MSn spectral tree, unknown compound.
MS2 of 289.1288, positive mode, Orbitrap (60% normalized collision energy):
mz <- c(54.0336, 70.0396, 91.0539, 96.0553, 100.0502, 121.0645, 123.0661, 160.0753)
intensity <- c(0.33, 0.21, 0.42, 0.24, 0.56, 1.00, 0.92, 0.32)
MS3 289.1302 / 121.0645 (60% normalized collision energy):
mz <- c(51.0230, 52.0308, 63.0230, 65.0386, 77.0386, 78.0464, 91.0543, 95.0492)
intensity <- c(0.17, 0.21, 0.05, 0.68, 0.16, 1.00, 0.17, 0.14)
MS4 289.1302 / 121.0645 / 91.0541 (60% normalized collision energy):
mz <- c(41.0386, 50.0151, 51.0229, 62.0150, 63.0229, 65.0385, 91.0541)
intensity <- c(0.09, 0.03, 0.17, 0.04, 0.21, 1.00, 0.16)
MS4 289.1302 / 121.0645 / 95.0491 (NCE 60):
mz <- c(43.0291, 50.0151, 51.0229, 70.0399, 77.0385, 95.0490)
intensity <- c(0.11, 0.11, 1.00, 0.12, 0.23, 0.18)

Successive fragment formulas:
C14H17N4O3+, minus C6H8N4O2 gives C8H9O+, minus CH2O gives C7H7+
C14H17N4O3+, minus C6H8N4O2 gives C8H9O+, minus C2H2 gives C6H7O+
1. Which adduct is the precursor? [M+H]+
2. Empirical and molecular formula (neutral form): C14H16N4O3
3. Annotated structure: COc1cccc(C(O)C(=O)N2CCn3cnnc3C2)c1
